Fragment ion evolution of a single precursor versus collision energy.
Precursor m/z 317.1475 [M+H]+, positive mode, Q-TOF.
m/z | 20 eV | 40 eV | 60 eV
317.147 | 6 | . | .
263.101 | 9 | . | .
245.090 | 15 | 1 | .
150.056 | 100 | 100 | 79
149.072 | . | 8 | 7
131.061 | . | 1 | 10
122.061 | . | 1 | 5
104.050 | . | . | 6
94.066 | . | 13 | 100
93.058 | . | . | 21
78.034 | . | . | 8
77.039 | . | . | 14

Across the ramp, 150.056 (C8H8NO2+) is the base peak at the low end and 94.066 (C6H8N+) at the high end.
1. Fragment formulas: 245.090 C11H12F3N2O+, 150.056 C8H8NO2+, 94.066 C6H8N+, 93.058 C6H7N+, 77.039 C6H5+
2. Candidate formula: C15H19F3N2O2
3. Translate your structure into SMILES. Cc1cc(C)c(C(=O)N(CCC(F)(F)F)CC2CC2)c(=O)[nH]1
